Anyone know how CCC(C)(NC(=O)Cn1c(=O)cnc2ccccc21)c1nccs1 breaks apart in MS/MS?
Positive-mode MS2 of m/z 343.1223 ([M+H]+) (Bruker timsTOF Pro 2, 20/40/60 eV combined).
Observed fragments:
strong (>30%): 131.0609 [C8H7N2+] 140.0537 [C7H10NS+] 187.0508 [C10H7N2O2+]
medium (5-30%): 98.0063 99.0139 125.0301 [C6H7NS+] 159.0561 [C9H7N2O+] 343.1232 [C17H19N4O2S+]
weak (<5%): 104.0499 112.0221 [C5H6NS+] 124.0223 [C6H6NS+] 157.0803 [C7H13N2S+]
